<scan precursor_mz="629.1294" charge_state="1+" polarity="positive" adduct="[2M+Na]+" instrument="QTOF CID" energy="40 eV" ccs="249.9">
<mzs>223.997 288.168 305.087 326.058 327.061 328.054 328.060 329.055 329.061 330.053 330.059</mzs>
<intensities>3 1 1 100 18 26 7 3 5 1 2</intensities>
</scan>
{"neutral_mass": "303.0696", "formula": "C13H18ClNO3S", "fragments": "326.058 C13H18ClNNaO3S+"}
